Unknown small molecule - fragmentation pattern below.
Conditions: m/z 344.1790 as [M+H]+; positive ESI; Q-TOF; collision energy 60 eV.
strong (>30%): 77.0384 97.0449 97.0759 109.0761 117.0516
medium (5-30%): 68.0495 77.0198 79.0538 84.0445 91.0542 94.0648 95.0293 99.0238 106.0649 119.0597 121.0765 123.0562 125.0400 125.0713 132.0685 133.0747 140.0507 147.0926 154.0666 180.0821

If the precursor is [M+H]+, then M = 344.1790 - 1.0073 = 343.1717 Da.
Only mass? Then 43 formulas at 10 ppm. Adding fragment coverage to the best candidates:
C19H25N3OS -0.3 ppm, 89%
C16H23F2N3O3 +2.8 ppm, 100%
C16H26FN3O2S -3.7 ppm, 97%
C19H22FN3O2 +6.2 ppm, 97%
Assigning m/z 77.0198 as C3H3F2+ works for C16H23F2N3O3; the same peak has no subformula in C19H22FN3O2.
Best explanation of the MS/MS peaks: C16H23F2N3O3 (+2.8 ppm, RDBE 6).
Identify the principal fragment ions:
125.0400 C7H6FO+, loss of C9H18FN3O2
117.0516 C6H7F2+, loss of C10H17N3O3
109.0761 C6H9N2+, loss of C10H15F2NO3
97.0759 C5H9N2+, loss of C11H15F2NO3
97.0449 C6H6F+, loss of C10H18FN3O3
Cleavage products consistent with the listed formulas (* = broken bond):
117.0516 *C(F)(F)C1(*)CCCC1
109.0761 *C(*)c1cn(C)nc1C
97.0759 *c1cn(C)nc1C
Solution: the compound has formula C16H23F2N3O3 and SMILES Cc1nn(C)cc1C1OCCC1NC(=O)C(F)(F)C1(O)CCCC1.
